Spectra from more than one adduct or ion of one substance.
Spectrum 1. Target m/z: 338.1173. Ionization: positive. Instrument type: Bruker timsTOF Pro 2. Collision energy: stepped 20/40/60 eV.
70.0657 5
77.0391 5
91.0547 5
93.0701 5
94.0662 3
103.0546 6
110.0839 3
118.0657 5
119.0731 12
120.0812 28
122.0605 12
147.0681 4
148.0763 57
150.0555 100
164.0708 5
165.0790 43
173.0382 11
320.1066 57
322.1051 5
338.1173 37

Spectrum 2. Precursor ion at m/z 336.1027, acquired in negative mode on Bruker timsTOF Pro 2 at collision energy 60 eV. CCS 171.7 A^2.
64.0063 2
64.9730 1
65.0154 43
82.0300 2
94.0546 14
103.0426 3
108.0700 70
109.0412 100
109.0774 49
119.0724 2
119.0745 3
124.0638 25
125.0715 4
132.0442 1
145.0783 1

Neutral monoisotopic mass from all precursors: 337.1100 from 338.1173 as [M+H]+, 337.1100 from 336.1027 as [M-H]-.
formula: C15H19N3O4S
fragments: from the [M+H]+ precursor, 320.1066 C15H18N3O3S+, 165.0790 C9H11NO2+, 150.0555 C8H8NO2+, 148.0763 C9H10NO+, 120.0812 C8H10N+
smiles: CCc1ccc(C(=O)O)cc1NS(=O)(=O)c1c[nH]c(C(C)C)n1
